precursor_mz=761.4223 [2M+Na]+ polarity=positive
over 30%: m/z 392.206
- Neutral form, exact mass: 369.2165
- Molecular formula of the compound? C20H27N5O2
- What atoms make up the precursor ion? C40H54N10NaO4+
- Identify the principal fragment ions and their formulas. 392.206 C20H27N5NaO2+
- Instrument: Bruker timsTOF Pro 2
- Collision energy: 40 eV
- Collision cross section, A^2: 292.4
